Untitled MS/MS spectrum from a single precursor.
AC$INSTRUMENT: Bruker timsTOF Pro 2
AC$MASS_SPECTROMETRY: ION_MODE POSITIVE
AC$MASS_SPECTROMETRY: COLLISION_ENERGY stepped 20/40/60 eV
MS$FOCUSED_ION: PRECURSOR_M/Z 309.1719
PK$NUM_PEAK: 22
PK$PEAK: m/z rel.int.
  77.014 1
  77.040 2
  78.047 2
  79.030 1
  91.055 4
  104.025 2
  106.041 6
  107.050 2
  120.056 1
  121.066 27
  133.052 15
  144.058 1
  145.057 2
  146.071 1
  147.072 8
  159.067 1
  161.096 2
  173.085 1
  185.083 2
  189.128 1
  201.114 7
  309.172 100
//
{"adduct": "[M+H]+", "neutral_mass": "308.1637", "precursor_ion": "C18H21N4O+", "fragments": "201.114 C11H13N4+; 133.052 C6H5N4+; 121.066 C8H9O+", "diagnostic_ions": "121.066 = methoxybenzyl, 107.050 = hydroxybenzyl, 91.055 = benzyl/tropylium, 77.040 = phenyl", "formula": "C18H20N4O", "rdbe": "11", "groups": "methoxy, nitrile, benzene ring, piperidine", "smiles": "COc1ccc(CC2CCN(c3cnc(C#N)cn3)CC2)cc1", "name": "5-{4-[(4-methoxyphenyl)methyl]piperidin-1-yl}pyrazine-2-carbonitrile"}
